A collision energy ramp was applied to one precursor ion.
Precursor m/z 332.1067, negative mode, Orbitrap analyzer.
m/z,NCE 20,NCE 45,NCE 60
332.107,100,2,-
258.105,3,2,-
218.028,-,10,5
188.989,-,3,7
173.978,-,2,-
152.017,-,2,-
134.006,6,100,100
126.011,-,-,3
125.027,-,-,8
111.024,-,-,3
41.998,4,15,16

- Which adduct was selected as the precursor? [M-H]-
- Top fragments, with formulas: 41.998 CNO-
- Deduce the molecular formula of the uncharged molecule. C16H19N3O3S
- Annotation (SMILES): COC(=O)N1CCC(CNC(=O)c2ccc3ncsc3c2)CC1
